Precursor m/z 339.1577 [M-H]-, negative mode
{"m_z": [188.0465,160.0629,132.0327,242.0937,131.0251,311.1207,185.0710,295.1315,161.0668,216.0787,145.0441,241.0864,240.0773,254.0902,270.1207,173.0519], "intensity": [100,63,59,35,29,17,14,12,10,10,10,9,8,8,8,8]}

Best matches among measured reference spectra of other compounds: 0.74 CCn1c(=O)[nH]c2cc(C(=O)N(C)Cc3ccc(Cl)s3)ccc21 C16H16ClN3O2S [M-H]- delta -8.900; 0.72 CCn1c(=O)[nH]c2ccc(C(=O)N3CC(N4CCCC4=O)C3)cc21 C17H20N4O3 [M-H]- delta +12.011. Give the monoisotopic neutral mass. 340.1648. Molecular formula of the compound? C17H20N6O2. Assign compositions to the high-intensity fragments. 242.0937 C13H12N3O2-; 188.0465 C9H6N3O2-; 131.0251 C7H3N2O-. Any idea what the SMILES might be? CCn1c(=O)[nH]c2cc(C(=O)N3CCC(n4cncn4)CC3)ccc21. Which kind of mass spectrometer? Bruker timsTOF Pro 2. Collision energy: 60 eV. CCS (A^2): 205.9.
